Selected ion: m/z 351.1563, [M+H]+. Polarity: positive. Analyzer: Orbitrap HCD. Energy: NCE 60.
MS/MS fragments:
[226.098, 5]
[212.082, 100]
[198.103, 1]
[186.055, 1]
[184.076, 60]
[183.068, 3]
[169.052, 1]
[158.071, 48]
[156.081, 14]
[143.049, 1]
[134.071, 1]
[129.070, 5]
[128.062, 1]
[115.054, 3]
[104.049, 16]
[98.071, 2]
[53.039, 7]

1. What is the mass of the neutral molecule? 350.1491
2. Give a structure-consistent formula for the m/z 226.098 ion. C13H12N3O+
3. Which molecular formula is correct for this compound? C18H18N6O2
4. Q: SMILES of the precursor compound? Cc1nc2c3ccccc3[nH]n2c(=O)c1CCC(=O)Nc1cnn(C)c1
5. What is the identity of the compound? EiM08-38283
